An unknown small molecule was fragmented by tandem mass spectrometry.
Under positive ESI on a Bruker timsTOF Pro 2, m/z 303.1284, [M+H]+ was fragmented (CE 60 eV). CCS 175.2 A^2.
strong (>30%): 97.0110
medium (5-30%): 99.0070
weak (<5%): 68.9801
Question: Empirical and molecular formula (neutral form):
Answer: C15H18N4OS
Question: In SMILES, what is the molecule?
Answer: Cc1cnc(C(=O)N2CCN(Cc3ccsc3)CC2)cn1
